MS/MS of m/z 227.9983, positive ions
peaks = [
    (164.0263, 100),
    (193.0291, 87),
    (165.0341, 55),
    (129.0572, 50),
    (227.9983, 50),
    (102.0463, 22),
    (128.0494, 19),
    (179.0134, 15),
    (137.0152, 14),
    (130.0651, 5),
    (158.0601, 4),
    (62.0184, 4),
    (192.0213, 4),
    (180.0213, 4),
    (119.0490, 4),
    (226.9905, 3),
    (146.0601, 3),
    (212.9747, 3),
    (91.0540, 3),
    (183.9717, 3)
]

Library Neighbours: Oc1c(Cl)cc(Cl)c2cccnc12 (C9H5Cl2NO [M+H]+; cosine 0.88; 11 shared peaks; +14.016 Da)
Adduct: [M+H]+
Candidate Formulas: C10H7Cl2NO (+2.4 ppm), C9H7ClNO2P (+3.2 ppm), C7H6N3O2PS (-3.6 ppm); 9 CHNOPSFCl formulas within 5 ppm
Formula: C10H7Cl2NO
Fragments: 193.0291 C10H8ClNO+; 165.0341 C9H8ClN+; 164.0263 C9H7ClN+
Class: Haloquinolines
Smiles: Cc1ccc2c(Cl)cc(Cl)c(O)c2n1
Name: Chlorquinaldol
Instrument: Orbitrap ID-X
Collision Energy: 60% (normalized)
